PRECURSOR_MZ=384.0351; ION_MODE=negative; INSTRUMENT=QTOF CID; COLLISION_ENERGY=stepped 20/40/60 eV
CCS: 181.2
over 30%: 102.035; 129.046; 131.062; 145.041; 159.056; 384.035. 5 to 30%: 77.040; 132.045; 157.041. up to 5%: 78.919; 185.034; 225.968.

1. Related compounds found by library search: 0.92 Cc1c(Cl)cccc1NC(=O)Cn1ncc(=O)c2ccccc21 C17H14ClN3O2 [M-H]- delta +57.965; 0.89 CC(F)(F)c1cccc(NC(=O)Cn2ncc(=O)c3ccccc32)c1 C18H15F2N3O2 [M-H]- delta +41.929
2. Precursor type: [M-H]-
3. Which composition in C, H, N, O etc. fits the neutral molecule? C18H16BrN3O2
4. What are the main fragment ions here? 159.056 C9H7N2O-; 145.041 C8H5N2O-; 129.046 C8H5N2-
5. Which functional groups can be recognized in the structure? amide, benzene ring, aryl bromide
6. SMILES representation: CC(NC(=O)Cn1ncc(=O)c2ccccc21)c1ccc(Br)cc1
